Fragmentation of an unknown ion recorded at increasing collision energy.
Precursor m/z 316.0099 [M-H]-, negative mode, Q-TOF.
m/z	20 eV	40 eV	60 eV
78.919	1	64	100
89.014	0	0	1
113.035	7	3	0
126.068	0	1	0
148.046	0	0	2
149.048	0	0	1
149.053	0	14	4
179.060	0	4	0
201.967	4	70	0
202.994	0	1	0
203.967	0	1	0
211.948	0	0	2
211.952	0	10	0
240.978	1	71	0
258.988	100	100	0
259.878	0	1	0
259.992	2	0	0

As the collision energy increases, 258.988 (C9H9BrFN2O-) gives way to 78.919 (Br-) as the dominant ion.
fragments: 258.988 C9H9BrFN2O-; 240.978 C9H7BrFN2-; 201.967 C7H6BrFN-; 149.053 C8H6FN2-; 78.919 Br-
formula: C11H13BrFN3O2
smiles: CNC(=O)NCC(=O)Nc1cc(Br)c(F)cc1C
